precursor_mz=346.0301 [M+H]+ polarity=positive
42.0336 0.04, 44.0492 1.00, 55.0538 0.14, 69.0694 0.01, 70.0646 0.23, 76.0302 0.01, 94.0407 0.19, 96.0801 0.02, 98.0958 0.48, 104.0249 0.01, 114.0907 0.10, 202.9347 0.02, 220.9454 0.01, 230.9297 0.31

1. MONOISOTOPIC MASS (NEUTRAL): 345.0226
2. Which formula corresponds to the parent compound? C13H16INO2
3. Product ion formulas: 230.9297 C7H4IO+, 98.0958 C6H12N+, 44.0492 C2H6N+
4. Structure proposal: CN1CCC(OC(=O)c2ccccc2I)CC1
5. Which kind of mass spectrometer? Orbitrap ID-X
6. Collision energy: 60% (normalized)
